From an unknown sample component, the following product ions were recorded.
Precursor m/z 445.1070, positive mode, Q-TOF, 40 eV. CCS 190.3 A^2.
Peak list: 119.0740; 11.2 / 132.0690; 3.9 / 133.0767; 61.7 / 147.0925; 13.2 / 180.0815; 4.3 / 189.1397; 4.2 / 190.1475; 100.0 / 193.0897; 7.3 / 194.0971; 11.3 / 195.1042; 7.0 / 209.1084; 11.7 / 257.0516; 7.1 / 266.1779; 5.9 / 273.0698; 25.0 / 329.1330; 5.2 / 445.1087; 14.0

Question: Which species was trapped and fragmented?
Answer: [M+H]+
Question: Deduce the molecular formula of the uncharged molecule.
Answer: C19H22F2N2O4S2
Question: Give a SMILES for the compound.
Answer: c12cccc(NS(=O)(=O)c3ccccc3S(=O)(=O)C(F)F)c1CN(CCCC)C2
